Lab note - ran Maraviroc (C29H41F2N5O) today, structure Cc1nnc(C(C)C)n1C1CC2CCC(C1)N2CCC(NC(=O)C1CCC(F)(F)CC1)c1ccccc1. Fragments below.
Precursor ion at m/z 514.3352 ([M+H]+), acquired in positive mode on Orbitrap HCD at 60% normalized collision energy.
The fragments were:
79.0538 3 C6H7+
91.0539 2 C7H7+
99.0601 6 C6H8F+
106.0647 66 C7H8N+
115.0539 8 C9H7+
117.0695 100 C9H9+
124.1117 8 C8H14N+
260.1443 4 C16H19FNO+
280.1508 17 C16H20F2NO+
